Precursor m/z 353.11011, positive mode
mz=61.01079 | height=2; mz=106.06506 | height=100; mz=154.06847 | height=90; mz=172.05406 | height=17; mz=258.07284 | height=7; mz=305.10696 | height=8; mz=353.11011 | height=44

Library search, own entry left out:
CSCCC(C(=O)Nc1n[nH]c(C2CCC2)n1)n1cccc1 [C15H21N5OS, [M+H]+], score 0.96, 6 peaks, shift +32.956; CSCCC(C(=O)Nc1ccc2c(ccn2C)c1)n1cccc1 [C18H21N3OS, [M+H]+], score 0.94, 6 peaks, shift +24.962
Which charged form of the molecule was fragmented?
[M+H]+
Formula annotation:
C15H20N4O2S2
What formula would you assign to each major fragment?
305.10696 C14H17N4O2S+, 258.07284 C10H16N3OS2+, 172.05406 C6H10N3OS+, 154.06847 C8H12NS+, 106.06506 C7H8N+
Write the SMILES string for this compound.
C(CC(C(=O)Nc1nnc(C2CCCO2)s1)n1cccc1)SC
Instrument:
Orbitrap ID-X
Which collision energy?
NCE 20
